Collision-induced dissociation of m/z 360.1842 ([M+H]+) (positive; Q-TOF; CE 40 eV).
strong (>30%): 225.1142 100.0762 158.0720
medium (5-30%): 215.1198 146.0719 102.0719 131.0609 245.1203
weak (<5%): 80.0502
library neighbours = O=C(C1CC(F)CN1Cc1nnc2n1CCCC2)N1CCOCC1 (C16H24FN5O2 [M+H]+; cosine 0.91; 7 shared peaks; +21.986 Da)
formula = C18H22FN5O2
precursor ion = C18H23FN5O2+
fragments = 245.1203 C13H14FN4+; 215.1198 C10H16FN2O2+; 102.0719 C5H9FN+; 100.0762 C5H10NO+
diagnostic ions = 100.0762 = methylene-morpholinium
rdbe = 10
smiles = O=C(C1CC(F)CN1Cc1nncn1-c1ccccc1)N1CCOCC1
